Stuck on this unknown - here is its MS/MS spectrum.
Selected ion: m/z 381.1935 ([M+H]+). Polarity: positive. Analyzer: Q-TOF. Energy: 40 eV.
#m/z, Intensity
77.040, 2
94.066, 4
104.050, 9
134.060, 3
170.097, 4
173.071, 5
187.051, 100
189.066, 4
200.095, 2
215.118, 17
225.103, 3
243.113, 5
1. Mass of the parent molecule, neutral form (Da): 380.1848
2. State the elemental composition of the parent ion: C21H25N4O3+
3. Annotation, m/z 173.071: C10H9N2O+
4. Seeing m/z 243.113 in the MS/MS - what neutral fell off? C7H10N2O
5. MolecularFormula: C21H24N4O3
6. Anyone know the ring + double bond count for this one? 12
7. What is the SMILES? COc1ncccc1N(C)C(=O)c1nn(-c2ccccc2)cc1OCC(C)C
